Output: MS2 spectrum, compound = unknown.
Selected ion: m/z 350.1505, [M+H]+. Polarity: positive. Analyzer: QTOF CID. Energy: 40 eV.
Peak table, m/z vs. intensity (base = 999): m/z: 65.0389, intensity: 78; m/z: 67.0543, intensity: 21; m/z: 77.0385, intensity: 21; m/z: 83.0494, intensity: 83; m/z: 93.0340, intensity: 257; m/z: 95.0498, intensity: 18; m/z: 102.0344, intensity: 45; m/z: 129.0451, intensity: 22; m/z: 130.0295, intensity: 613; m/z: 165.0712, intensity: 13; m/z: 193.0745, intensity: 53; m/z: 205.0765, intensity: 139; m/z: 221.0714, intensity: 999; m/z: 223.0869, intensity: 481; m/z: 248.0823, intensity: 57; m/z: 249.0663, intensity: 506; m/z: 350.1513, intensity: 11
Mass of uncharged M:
349.1426
PRECURSOR_FORMULA:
C20H20N3O3+
Determine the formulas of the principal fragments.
249.0663 C15H9N2O2+; 221.0714 C14H9N2O+; 130.0295 C8H4NO+
What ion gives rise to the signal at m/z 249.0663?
C15H9N2O2+
To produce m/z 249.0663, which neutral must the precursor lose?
C5H11NO
Informative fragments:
77.0385 = phenyl
Proposed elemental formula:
C20H19N3O3
Determine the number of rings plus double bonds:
13
Present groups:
amide; benzene ring
Putative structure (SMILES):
O=C(NCC1CCOC1)c1nn(-c2ccccc2)c(=O)c2ccccc12
